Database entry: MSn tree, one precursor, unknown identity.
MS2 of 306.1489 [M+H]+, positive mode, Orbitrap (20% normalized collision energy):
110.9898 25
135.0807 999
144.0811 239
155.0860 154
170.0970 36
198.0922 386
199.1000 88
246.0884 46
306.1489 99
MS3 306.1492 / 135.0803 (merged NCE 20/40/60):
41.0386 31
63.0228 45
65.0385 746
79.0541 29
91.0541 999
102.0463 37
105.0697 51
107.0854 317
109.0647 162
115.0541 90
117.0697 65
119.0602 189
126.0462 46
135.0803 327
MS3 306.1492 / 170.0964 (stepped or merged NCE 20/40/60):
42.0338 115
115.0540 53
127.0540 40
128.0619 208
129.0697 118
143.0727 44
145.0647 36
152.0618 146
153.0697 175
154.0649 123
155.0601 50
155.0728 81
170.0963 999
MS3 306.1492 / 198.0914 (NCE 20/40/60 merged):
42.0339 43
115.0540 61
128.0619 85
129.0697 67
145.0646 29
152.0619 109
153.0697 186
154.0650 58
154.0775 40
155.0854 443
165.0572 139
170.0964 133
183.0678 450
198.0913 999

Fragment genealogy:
C20H20NO2+, minus C11H9NO gives C9H11O+
C20H20NO2+, minus C8H8O2 gives C12H12N+
C20H20NO2+, minus C7H8O gives C13H12NO+
Neutral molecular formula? C20H19NO2. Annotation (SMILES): Cc1ccc(OC(C)C(=O)Nc2cccc3ccccc23)cc1. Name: 2-(4-methylphenoxy)-N-(1-naphthyl)propanamide.
